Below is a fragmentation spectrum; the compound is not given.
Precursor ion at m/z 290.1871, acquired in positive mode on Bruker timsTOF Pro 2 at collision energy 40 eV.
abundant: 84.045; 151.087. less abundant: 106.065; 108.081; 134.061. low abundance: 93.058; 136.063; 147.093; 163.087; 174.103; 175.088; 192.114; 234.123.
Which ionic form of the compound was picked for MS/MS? [M+H]+. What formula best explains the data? C16H23N3O2. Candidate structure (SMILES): CCc1cncc(C(=O)NC2CC(=O)N(C(C)(C)C)C2)c1.
